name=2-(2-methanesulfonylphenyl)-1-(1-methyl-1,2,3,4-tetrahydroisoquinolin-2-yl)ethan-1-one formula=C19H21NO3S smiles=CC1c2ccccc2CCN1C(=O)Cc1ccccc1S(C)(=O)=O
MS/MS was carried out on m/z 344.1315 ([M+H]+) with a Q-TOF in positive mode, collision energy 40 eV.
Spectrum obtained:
strong (>30%): 169.0324 [C8H9O2S+]
medium (5-30%): 107.0500 131.0864 [C10H11+] 148.1131 [C10H14N+]
